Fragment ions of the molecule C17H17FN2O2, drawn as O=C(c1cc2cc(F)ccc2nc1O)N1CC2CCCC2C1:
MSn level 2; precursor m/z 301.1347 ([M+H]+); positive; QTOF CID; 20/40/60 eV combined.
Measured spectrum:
107.0295 ... 17.8, 112.1125 ... 10.9, 126.0342 ... 2.8, 134.0404 ... 62.8, 146.0406 ... 14.2, 162.0355 ... 5.7, 190.0304 ... 100.0, 208.0411 ... 3.7, 301.1350 ... 79.3
